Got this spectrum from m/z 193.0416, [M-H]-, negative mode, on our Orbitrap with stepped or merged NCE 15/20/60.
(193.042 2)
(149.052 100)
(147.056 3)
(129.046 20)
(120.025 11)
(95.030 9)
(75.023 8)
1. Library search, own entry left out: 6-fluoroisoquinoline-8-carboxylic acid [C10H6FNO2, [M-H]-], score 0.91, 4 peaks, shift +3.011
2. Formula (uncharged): C9H7FN2O2
3. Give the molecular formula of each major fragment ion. 149.052 C8H6FN2-, 129.046 C8H5N2-, 120.025 C7H3FN-
4. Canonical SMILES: Cn1ncc2ccc(F)c(C(=O)O)c21
